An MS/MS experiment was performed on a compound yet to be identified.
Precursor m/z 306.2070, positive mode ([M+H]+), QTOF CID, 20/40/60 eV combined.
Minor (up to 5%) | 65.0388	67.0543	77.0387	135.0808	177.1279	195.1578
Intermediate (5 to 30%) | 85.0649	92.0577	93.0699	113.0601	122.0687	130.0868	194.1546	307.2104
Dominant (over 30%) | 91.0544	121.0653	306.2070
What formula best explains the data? C18H27NO3. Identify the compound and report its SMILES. COc1ccccc1CC(NC(=O)C1CCOCC1)C(C)C.
